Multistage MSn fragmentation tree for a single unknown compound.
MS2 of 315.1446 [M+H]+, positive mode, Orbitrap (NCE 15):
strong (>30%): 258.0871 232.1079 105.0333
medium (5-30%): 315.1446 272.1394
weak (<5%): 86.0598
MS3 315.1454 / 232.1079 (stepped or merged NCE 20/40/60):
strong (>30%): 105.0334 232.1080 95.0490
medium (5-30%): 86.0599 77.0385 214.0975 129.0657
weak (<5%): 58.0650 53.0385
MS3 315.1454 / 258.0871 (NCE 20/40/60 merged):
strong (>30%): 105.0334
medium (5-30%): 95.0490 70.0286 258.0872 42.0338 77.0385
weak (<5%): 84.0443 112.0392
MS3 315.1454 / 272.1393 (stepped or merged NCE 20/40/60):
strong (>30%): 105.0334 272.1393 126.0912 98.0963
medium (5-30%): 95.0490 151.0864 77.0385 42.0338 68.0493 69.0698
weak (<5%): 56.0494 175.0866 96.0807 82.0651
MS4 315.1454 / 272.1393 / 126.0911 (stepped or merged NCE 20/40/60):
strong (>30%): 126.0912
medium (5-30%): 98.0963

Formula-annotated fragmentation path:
C16H19N4O3+, minus C4H5NO gives C12H14N3O2+
C16H19N4O3+, minus C3H7N gives C13H12N3O3+
C16H19N4O3+, minus CHNO gives C15H18N3O2+, minus C8H6N2O gives C7H12NO+
- Chemical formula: C16H18N4O3
- Structure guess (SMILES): O=C(NC1CC1)N1CCOC(c2noc(-c3ccccc3)n2)C1
- Which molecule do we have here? N-cyclopropyl-2-(5-phenyl-1,2,4-oxadiazol-3-yl)morpholine-4-carboxamide
